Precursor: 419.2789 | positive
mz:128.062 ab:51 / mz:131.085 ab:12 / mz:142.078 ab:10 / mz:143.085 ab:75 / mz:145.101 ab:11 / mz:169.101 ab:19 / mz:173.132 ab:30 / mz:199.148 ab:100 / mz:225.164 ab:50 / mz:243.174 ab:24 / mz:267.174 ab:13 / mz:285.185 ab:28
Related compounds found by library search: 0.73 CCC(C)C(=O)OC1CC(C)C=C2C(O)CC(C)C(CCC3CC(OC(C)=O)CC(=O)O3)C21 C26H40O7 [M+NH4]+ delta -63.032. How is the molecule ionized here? [M+H-H2O]+. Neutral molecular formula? C25H40O6. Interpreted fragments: 199.148 C15H19+, 143.085 C11H11+, 128.062 C10H8+. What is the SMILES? CCC(C)(C)C(=O)OC1CC(C)C=C2C=CC(C)C(CCC(O)CC(O)CC(=O)O)C21. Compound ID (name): Simvastatin acid. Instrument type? Orbitrap ID-X, MSn scans merged into one pseudo-MS2. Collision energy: stepped or merged NCE 15/20/40/60.
